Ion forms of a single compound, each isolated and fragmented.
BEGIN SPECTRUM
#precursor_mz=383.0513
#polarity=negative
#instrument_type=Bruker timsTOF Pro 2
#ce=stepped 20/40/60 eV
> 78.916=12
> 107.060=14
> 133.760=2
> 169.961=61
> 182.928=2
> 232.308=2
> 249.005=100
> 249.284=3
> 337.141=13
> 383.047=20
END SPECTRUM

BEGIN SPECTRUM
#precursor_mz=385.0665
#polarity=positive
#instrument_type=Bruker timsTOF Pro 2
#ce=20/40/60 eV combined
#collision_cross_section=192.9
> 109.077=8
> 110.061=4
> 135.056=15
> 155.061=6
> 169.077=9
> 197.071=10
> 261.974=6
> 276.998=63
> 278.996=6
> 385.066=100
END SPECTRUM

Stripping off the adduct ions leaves 384.0586 from 383.0513 as [M-H]-; 384.0592 from 385.0665 as [M+H]+.
Question: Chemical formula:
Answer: C18H17BrN4O
Question: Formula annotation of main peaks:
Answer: from the [M+H]+ precursor, 276.998 C12H10BrN2O+; 197.071 C12H9N2O+; 169.077 C11H9N2+; 135.056 C7H7N2O+; 109.077 C6H9N2+
Question: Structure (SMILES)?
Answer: c1(Br)ccc(-n2ncc(C(=O)Nc3cnccc3C)c2CC)cc1
Question: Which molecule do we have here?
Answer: 1-(4-bromophenyl)-5-ethyl-N-(4-methylpyridin-3-yl)-1H-pyrazole-4-carboxamide
